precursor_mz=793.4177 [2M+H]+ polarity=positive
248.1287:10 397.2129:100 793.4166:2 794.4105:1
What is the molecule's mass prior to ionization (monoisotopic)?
396.2049
Candidate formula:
C23H28N2O4
Give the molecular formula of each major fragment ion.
397.2129 C23H29N2O4+, 248.1287 C14H18NO3+
In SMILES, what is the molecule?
COc1cc(CNC2c3ccccc3CC2O)ccc1OCC(=O)N1CCCC1
Which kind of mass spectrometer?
Bruker timsTOF Pro 2
CE:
20 eV
CCS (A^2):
278.9
